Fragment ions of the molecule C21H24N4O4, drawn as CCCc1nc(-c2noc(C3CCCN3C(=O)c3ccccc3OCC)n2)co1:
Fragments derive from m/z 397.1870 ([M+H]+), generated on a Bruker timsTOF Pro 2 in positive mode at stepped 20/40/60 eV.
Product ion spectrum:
           #          m/z            I
======================================
           1     397.1874          6.0
           2     149.0603        100.0
           3     131.0498         12.5
           4     121.0654         46.5
           5     121.0289         46.2
           6     103.0546          6.0
           7      93.0703          5.2
           8      93.0339          7.0
Ion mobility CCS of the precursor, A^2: 196.3
